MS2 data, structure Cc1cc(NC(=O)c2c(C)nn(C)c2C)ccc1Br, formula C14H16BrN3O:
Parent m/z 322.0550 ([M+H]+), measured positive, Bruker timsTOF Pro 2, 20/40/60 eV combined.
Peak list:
ions:
  322.0557: 996  # C14H17BrN3O+
  183.9766: 193  # C7H7BrN+
  137.0715: 394  # C7H9N2O+
  111.0921: 1000  # C6H11N2+
  105.0574: 134  # C7H7N+
  104.0497: 112  # C7H6N+
  70.0653: 74
CCS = 172.1
